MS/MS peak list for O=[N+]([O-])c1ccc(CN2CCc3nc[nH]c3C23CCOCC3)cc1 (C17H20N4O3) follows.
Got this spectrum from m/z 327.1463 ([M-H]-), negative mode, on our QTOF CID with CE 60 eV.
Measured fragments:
# >30%
122.0249 [C6H4NO2-],136.0400 [C7H6NO2-],161.0350 [C8H5N2O2-],185.0716 [C11H9N2O-],221.0708,221.1092 [C15H13N2-],223.0886 [C14H11N2O-],224.0818 [C13H10N3O-],228.0773 [C12H10N3O2-],237.1039 [C15H13N2O-],252.0779 [C14H10N3O2-],268.1097 [C15H14N3O2-]
Collision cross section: 184.0
